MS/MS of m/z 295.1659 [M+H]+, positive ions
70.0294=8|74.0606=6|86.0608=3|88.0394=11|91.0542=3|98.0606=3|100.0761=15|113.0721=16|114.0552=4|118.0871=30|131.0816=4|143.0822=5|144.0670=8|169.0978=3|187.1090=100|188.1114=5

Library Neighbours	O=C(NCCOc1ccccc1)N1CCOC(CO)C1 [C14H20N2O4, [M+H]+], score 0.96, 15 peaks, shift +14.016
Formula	C15H22N2O4
Diagnostic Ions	100.0761 = methylene-morpholinium
Smiles	Cc1ccc(OCCNC(=O)N2CCOC(CO)C2)cc1
Instrument	Bruker timsTOF Pro 2
Collision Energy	40 eV
Ccs	172.5
